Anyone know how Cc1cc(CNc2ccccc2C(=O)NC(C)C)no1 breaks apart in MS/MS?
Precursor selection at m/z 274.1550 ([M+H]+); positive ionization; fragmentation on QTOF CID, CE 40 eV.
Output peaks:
77.040 117 C6H5+
104.050 110 C7H6N+
105.034 102 C7H5O+
106.066 26 C7H8N+
116.050 50 C8H6N+
120.045 34 C7H6NO+
131.061 44 C8H7N2+
132.045 999 C8H6NO+
144.045 304 C9H6NO+
145.077 70 C9H9N2+
155.061 56 C10H7N2+
156.069 116 C10H8N2+
167.061 39 C11H7N2+
169.077 48 C11H9N2+
173.072 338 C10H9N2O+
CCS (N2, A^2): 166.1
